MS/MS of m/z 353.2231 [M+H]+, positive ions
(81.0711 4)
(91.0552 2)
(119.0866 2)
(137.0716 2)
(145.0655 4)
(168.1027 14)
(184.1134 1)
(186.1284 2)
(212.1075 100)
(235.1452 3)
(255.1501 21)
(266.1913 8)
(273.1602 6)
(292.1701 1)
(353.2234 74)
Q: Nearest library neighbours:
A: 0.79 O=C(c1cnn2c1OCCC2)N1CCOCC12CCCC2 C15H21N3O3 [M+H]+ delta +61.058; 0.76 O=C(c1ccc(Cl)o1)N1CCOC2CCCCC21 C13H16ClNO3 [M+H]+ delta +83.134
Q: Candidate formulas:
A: C22H28N2O2 (+2.1 ppm), C18H34ClFO3 (-6.3 ppm), C17H26F2N6 (-8.2 ppm), C20H27F3N2 (+9.1 ppm), C27H28 (-9.3 ppm); 31 CHNOPSFCl formulas within 10 ppm
Q: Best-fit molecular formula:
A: C22H28N2O2
Q: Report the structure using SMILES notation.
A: CC(Cc1ccccc1)n1cccc1C(=O)N1CCOCC12CCCC2
Q: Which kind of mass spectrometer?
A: Bruker timsTOF Pro 2
Q: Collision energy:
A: 20 eV
Q: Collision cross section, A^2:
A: 179.7
